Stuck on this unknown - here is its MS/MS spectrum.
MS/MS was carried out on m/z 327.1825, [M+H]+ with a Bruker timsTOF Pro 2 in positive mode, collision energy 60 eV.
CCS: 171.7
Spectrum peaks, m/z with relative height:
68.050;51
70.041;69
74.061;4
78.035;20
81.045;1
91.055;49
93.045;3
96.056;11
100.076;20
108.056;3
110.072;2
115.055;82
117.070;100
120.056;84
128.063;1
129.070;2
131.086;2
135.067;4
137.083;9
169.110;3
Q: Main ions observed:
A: 120.056 C6H6N3+; 117.070 C9H9+; 115.055 C9H7+; 70.041 C2H4N3+; 68.050 C4H6N+
Q: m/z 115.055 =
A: C9H7+
Q: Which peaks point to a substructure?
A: 91.055 = benzyl/tropylium
Q: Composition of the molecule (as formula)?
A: C18H22N4O2
Q: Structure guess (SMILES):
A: COC1CC(c2ncn[nH]2)N(C(=O)CCC=Cc2ccccc2)C1
